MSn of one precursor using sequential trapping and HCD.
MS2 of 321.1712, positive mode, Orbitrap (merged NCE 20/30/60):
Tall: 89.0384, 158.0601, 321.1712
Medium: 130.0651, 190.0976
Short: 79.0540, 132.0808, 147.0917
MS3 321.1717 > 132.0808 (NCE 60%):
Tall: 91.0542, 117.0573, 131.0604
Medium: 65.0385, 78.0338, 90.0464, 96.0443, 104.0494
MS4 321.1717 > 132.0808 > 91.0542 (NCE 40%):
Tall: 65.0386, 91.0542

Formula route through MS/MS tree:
C19H21N4O+ -(C10H11N3O)-> C9H10N+ -(C2H3N)-> C7H7+
- Selected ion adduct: [M+H]+
- What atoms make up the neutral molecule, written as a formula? C19H20N4O
- Which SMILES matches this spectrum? Cn1c(C(=O)NC2CCN(c3ccccn3)C2)cc2ccccc21
